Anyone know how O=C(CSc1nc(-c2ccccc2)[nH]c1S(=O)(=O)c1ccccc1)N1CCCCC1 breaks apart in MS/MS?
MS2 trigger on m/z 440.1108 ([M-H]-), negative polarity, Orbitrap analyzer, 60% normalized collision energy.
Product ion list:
249.0482 <100>
220.9840 <6> <C9H5N2OS2->
214.0198 <24> <C11H6N2OS->
147.0142 <2>
57.9751 <4> <CNS->
